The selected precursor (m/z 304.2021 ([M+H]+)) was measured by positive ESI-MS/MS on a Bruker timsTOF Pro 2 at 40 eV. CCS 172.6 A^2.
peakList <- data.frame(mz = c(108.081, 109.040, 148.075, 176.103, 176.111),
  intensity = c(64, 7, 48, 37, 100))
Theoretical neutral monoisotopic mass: 303.1947. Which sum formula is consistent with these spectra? C17H25N3O2. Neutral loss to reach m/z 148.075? C8H16N2O. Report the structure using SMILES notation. COc1ccccc1N1CCC(NC(=O)C2CCCC2N)C1.
